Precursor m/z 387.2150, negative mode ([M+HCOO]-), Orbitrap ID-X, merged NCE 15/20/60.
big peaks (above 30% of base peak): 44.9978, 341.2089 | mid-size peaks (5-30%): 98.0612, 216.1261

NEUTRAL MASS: 342.2168
CANDIDATE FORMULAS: C18H26N6O (0.0 ppm), C14H31FN2O6 (+0.5 ppm), C23H28F2 (+2.6 ppm), C15H27FN6O2 (-3.4 ppm), C16H31N4O2P (-4.9 ppm); 13 CHNOPSFCl formulas within 5 ppm
FORMULA: C18H26N6O
FRAGMENTS: 341.2089 C18H25N6O-, 216.1261 C11H14N5-, 98.0612 C5H8NO-
GROUPS: amide; piperazine; pyrimidine
SMILES: CCCc1cc(N2CCN(C(=O)C3CCC3)CC2)nc2nnc(C)n12
NAME: 1-CYCLOBUTANECARBONYL-4-{3-METHYL-5-PROPYL-[1,2,4]TRIAZOLO[4,3-A]PYRIMIDIN-7-YL}PIPERAZINE
